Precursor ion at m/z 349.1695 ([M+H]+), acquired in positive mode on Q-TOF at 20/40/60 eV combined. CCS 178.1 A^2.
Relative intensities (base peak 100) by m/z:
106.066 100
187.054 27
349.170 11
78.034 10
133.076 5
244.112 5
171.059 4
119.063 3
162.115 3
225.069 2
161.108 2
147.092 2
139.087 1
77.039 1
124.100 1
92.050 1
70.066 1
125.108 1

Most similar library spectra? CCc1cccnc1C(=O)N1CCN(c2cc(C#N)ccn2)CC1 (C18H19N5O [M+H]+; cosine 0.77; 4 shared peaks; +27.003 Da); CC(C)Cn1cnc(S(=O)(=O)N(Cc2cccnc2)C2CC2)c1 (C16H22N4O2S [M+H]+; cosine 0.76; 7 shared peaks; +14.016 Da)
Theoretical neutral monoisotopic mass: 348.1620
Which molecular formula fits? C17H24N4O2S
Top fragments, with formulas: 187.054 C7H11N2O2S+; 106.066 C7H8N+; 78.034 C5H4N+
Compound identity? N-cyclopropyl-1-ethyl-3,5-dimethyl-N-[1-(pyridin-2-yl)ethyl]-1H-pyrazole-4-sulfonamide
Deduced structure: c1(C)c(S(=O)(=O)N(C2CC2)C(C)c2ccccn2)c(C)nn1CC
